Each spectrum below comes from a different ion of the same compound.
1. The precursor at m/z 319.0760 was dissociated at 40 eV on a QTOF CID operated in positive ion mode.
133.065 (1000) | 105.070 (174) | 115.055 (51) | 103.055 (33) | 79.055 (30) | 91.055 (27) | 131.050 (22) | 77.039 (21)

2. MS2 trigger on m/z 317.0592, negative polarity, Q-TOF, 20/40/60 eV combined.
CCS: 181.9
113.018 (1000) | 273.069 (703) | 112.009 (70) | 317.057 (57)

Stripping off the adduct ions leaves 318.0687 from 319.0760 as [M+H]+, 318.0665 from 317.0592 as [M-H]-.
Give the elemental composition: C15H14N2O4S. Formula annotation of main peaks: from the [M+H]+ precursor, 133.065 C9H9O+; 115.055 C9H7+; 105.070 C8H9+; 103.055 C8H7+; 79.055 C6H7+. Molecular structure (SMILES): O=C(O)c1csc(CNC(=O)C2OCCc3ccccc32)n1.
